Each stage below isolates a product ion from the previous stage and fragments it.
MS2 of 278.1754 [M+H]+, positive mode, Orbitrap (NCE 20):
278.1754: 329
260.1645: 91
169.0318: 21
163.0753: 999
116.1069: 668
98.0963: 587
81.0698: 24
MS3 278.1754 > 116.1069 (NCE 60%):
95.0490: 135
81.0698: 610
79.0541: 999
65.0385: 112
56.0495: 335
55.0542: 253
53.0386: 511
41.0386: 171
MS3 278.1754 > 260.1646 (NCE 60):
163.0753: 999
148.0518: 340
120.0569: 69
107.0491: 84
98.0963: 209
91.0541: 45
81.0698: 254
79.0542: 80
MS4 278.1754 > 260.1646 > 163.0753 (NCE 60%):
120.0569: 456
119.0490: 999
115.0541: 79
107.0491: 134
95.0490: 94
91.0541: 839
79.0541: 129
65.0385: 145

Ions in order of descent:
C16H24NO3+ -(C10H10O2)-> C6H14NO+
C16H24NO3+ -(H2O)-> C16H22NO2+ -(C6H11N)-> C10H11O2+
Write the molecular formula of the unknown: C16H23NO3
Can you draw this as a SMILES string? CC(C)c1ccc(C(=O)NC2CCCCC2O)c(O)c1
